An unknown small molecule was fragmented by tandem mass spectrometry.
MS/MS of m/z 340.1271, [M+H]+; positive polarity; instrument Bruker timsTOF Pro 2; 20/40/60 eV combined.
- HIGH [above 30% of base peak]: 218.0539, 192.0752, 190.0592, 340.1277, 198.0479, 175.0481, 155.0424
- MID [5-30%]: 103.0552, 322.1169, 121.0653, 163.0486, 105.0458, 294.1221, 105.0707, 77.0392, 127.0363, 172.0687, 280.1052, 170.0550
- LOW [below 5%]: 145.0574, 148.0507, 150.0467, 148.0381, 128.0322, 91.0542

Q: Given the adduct [M+H]+, what is the neutral mass? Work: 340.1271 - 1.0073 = 339.1198 Da.
There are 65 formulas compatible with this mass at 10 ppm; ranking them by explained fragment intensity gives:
C17H20F2NO2P -0.4 ppm, 100%
C16H16F3N3O2 +1.1 ppm, 100%
C11H14FN9O3 -1.6 ppm, 100%
C14H13N9O2 +1.8 ppm, 100%
Fragment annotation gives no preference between C16H16F3N3O2 and C14H13N9O2; C16H16F3N3O2 is the formula (+1.1 ppm, RDBE 9).
Fragment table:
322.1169 C16H15F3N3O+, loss of water (H2O)
218.0539 C8H7F3N3O+, loss of C8H10O
192.0752 C7H9F3N3+, loss of C9H8O2
190.0592 C7H7F3N3+, loss of C9H10O2
175.0481 C7H6F3N2+, loss of C9H11NO2
Which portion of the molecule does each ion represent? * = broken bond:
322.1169 *C(Cc1ccccc1)C(=O)N1CCc2[nH]nc(C(F)(F)F)c2C1
218.0539 *C(=O)N1CCc2[nH]nc(C(F)(F)F)c2C1
192.0752 *N1CCc2[nH]nc(C(F)(F)F)c2C1
190.0592 *N1CCc2[nH]nc(C(F)(F)F)c2C1
Record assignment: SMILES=N1(C(=O)C(O)Cc2ccccc2)CCc2[nH]nc(C(F)(F)F)c2C1; formula=C16H16F3N3O2
